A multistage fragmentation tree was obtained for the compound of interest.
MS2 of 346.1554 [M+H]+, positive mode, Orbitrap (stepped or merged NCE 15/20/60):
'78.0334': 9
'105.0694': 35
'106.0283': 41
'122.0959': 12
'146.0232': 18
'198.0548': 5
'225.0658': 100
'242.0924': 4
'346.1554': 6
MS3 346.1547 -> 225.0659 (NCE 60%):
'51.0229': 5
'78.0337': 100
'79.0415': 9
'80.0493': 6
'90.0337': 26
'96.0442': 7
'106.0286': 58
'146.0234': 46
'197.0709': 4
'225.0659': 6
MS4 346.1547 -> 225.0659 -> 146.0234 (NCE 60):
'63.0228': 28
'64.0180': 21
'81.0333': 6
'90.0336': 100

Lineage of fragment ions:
C21H20N3O2+ -(C8H11N)-> C13H9N2O2+ -(C5H5N)-> C8H4NO2+
formula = C21H19N3O2
smiles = CC(NC(=O)c1ccccc1NC(=O)c1cccnc1)c1ccccc1
